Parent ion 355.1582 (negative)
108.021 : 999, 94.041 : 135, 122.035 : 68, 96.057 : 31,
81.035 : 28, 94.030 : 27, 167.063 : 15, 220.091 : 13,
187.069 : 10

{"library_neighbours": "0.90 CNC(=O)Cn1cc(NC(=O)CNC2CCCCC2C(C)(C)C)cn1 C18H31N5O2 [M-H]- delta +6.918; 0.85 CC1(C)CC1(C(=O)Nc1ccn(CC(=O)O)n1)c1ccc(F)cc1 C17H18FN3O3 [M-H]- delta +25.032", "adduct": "[M-H]-", "formula": "C16H22F2N4O3", "smiles": "O=C(Nc1ccn(CC(=O)N2CCOCC2)n1)C1CCC(F)(F)CC1", "instrument": "Bruker timsTOF Pro 2", "collision_energy": "60 eV", "ccs": "184.8"}
